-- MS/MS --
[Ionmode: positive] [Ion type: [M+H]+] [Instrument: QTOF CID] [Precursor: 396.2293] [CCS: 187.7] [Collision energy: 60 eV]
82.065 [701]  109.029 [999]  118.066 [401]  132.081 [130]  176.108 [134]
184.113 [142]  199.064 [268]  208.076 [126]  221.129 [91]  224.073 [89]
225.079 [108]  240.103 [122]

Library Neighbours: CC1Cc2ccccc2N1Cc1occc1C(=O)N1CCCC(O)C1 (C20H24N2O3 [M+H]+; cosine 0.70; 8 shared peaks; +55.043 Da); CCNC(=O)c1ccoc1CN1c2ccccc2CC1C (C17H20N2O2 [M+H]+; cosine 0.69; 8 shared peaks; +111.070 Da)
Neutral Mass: 395.2209
Formula: C23H29N3O3
Smiles: CC(=O)N1CCC(CN(C)C(=O)c2ccoc2CN2c3ccccc3CC2C)C1
